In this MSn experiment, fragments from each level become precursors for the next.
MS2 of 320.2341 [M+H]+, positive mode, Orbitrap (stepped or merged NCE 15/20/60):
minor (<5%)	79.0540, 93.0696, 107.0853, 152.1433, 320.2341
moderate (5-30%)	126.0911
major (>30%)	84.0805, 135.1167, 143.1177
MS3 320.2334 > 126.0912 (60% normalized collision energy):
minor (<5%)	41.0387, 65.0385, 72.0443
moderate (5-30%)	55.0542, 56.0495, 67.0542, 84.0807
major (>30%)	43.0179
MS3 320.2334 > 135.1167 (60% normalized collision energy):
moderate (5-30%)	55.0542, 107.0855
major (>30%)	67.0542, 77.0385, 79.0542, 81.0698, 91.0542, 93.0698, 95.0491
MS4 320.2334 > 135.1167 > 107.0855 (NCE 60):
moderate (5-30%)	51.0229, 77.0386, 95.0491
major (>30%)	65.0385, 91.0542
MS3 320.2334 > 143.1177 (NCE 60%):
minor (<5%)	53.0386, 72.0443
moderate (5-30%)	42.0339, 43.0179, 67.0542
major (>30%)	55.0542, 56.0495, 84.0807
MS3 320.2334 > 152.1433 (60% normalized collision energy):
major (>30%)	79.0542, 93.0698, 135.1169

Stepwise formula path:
C18H30N3O2+ -(C11H18N2O)-> C7H12NO+
C18H30N3O2+ -(C8H15N3O2)-> C10H15+ -(C2H4)-> C8H11+
C18H30N3O2+ -(C11H15NO)-> C7H15N2O+
C18H30N3O2+ -(C8H12N2O2)-> C10H18N+
{"formula": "C18H29N3O2", "smiles": "CC(=O)N1CCC(NC(=O)NC23CC4CC(CC(C4)C2)C3)CC1"}
